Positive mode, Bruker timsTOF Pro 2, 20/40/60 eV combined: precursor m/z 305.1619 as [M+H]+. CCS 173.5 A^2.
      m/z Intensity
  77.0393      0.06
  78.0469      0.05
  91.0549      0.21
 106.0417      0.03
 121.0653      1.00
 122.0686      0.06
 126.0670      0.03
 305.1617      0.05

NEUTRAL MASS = 304.1535
PRECURSOR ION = C15H21N4O3+
FORMULA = C15H20N4O3
SMILES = COc1cccc(CN(C)C(=O)Cn2nc(C)n(C)c2=O)c1
